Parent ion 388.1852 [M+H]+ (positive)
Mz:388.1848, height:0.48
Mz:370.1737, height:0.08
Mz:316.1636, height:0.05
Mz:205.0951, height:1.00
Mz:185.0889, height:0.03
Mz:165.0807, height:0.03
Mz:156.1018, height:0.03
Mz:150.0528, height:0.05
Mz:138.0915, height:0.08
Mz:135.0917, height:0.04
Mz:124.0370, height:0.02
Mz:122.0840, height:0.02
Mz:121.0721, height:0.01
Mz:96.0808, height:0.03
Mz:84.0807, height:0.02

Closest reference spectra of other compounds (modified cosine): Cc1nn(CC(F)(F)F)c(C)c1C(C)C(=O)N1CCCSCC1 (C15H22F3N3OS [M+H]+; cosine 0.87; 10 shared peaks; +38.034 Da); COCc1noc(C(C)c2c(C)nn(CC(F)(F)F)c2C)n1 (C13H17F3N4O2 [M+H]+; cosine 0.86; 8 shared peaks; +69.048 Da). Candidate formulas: C15H25F4N3O4 (-0.5 ppm), C18H24F3N3O3 (+2.4 ppm), C12H26FN5O8 (+3.6 ppm), C12H25F3N7O2P (+5.1 ppm), C14H31FN3O4PS (+5.8 ppm); 81 CHNOPSFCl formulas within 10 ppm. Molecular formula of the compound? C18H24F3N3O3. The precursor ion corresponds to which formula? C18H25F3N3O3+. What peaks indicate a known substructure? 84.0807 = tetrahydropyridinium (piperidine type). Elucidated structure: Cc1nn(CC(F)(F)F)c(C)c1C(C)C(=O)N1CCCC2(CC2C(=O)O)C1. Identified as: 5-{2-[3,5-dimethyl-1-(2,2,2-trifluoroethyl)-1H-pyrazol-4-yl]propanoyl}-5-azaspiro[2.5]octane-1-carboxylic acid. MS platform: Bruker timsTOF Pro 2. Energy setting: stepped 20/40/60 eV. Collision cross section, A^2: 181.1.
